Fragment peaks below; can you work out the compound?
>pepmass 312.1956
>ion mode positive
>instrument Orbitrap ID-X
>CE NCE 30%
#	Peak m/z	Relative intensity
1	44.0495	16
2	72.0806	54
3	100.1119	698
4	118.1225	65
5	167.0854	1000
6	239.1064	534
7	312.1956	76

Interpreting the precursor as [M+H]+ gives M = 312.1956 - 1.0073, i.e. 311.1883 Da.
5 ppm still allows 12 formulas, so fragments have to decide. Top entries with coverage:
C10H23F2N7O2 +0.6 ppm, 58%
C20H25NO2 -0.7 ppm, 100%
C11H27FN5O2P -1.0 ppm, 100%
C12H29N3O4S +1.4 ppm, 35%
C12H27ClFN5O -1.6 ppm, 58%
Result: C20H25NO2 (-0.7 ppm, RDBE 9). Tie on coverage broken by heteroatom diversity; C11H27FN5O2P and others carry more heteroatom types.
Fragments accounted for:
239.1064 C16H15O2+, loss of diethylamine (C4H11N)
167.0854 C13H11+, loss of C7H15NO2
118.1225 C6H16NO+, loss of C14H10O
100.1119 C6H14N+, loss of C14H12O2
72.0806 C4H10N+, loss of C16H16O2
State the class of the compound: Diphenylmethanes
The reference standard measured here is adiphenine, C20H25NO2, CCN(CC)CCOC(=O)C(c1ccccc1)c1ccccc1.
